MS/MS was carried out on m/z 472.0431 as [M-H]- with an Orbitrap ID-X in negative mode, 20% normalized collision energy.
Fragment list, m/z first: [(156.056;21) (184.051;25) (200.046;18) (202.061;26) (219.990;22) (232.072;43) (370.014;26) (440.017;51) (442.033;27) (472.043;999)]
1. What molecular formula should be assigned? C20H16Cl2F3N3O3
2. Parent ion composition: C20H15Cl2F3N3O3-
3. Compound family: Benzoic acids and derivatives
4. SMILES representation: CON=CNC(=O)c1ccc(C2=NOC(c3cc(Cl)cc(Cl)c3)(C(F)(F)F)C2)cc1C
5. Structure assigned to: Fluxametamide
